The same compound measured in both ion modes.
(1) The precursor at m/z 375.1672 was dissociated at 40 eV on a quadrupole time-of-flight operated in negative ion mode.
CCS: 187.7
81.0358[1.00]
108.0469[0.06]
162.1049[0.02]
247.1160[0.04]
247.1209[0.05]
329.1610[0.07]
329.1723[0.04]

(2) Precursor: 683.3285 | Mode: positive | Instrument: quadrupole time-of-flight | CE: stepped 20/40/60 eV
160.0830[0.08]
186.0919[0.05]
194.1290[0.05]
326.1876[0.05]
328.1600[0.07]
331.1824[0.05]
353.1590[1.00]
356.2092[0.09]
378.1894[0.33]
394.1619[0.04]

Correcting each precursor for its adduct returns 330.1690 from 375.1672 as [M+HCOO]-, 330.1696 from 683.3285 as [2M+Na]+.
Formula: C17H22N4O3
Fragments: from the [M+HCOO]- precursor, 329.1610 C17H21N4O3-; 247.1209 C12H15N4O2-; 108.0469 C6H6NO-; 81.0358 C5H5O-
Name: 2-(furan-2-yl)-N-{[(2S,3R)-1-methyl-2-(1-methyl-1H-imidazol-2-yl)-6-oxopiperidin-3-yl]methyl}acetamide
Smiles: n1ccn(C)c1C1C(CNC(=O)Cc2ccco2)CCC(=O)N1C
